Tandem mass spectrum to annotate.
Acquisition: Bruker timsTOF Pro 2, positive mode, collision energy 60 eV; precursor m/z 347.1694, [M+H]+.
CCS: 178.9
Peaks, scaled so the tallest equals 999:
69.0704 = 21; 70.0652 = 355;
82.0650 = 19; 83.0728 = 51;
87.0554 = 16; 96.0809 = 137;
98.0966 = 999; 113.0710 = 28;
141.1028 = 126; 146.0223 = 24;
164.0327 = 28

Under [M+H]+, neutral M equals 347.1694 - 1.0073 = 346.1621 Da.
Elemental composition C15H21F3N4O2 (+1.3 ppm, RDBE 6), picked from 59 formulas within 10 ppm.
Assigned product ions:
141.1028 C7H13N2O+, loss of C8H9F3N2O
98.0966 C6H12N+, loss of C9H10F3N3O2
96.0809 C6H10N+, loss of C9H12F3N3O2
83.0728 C5H9N+, loss of C10H13F3N3O2
70.0652 C4H8N+, loss of C11H14F3N3O2
With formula C15H21F3N4O2, the structure that explains the spectrum is CN1CCC(NC(=O)NCCOc2ccc(C(F)(F)F)cn2)CC1.
